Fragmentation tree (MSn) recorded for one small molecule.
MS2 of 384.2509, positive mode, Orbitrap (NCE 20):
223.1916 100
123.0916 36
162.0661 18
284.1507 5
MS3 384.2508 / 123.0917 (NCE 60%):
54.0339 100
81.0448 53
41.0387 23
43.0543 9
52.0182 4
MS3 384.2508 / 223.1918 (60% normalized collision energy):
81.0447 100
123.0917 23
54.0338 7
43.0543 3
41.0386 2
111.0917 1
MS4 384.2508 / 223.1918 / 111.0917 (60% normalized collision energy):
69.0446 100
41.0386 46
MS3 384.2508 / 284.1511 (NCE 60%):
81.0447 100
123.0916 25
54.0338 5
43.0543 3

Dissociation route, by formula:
C20H30N7O+, minus C13H19N5O gives C7H11N2+
C20H30N7O+, minus C8H7N3O gives C12H23N4+, minus C6H12N2 gives C6H11N2+
Question: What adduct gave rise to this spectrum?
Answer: [M+H]+
Question: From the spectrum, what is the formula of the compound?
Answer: C20H29N7O
Question: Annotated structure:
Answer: CCCn1cc(CN2CCCN(C(=O)Nc3ccc(C4CC4)nn3)CC2)cn1
